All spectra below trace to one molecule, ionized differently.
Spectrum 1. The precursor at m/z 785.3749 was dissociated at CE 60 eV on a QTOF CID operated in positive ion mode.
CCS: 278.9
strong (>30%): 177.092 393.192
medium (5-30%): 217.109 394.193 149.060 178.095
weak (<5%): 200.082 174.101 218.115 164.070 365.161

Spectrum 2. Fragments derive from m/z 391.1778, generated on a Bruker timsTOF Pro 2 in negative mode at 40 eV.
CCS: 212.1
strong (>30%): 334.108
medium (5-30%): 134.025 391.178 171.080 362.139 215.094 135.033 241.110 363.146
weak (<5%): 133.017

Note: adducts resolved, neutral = 392.1838 from 785.3749 as [2M+H]+, 392.1851 from 391.1778 as [M-H]-.
What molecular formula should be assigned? C22H24N4O3
Annotated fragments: from the [M-H]- precursor, 363.146 C20H19N4O3-; 362.139 C20H18N4O3-; 334.108 C18H14N4O3-; 241.110 C13H13N4O-; 215.094 C11H11N4O-
Structure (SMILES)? CCOc1ccc2c(c1)C(NC(=O)c1ccc(-c3n[nH]c(CC)n3)cc1)CCO2
Annotated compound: N-(6-ethoxy-3,4-dihydro-2H-1-benzopyran-4-yl)-4-(5-ethyl-1H-1,2,4-triazol-3-yl)benzamide
